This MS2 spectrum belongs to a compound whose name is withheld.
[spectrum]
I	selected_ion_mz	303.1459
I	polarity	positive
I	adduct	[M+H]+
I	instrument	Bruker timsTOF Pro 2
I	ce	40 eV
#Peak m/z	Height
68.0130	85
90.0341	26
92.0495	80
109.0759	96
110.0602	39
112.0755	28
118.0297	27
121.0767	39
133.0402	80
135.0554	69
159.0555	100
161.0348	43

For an [M+H]+ ion, the uncharged species has mass 303.1459 - 1.0073 = 302.1386 Da.
There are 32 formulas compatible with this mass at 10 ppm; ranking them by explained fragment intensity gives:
C15H18N4O3 +2.4 ppm, 100%
C13H15FN8 -5.8 ppm, 90%
C10H16F2N8O -9.6 ppm, 86%
Annotation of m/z 161.0348 as C8H5N2O2+ requires C15H18N4O3; C13H15FN8 cannot supply it.
In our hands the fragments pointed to C15H18N4O3: +2.4 ppm, RDBE 9.
Assigned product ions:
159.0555 C9H7N2O+, loss of C6H12N2O2
133.0402 C7H5N2O+, loss of C8H14N2O2
109.0759 C6H9N2+, loss of C9H10N2O3
92.0495 C6H6N+, loss of C9H13N3O3
68.0130 C3H2NO+, loss of C12H17N3O2
For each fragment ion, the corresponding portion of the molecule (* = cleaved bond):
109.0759 *Nc1cccc(N*)c1
68.0130 *c1cc(*)on1
Hence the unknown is CNC(=O)Nc1cccc(NC(=O)c2cc(C(C)C)no2)c1, corresponding to C15H18N4O3.
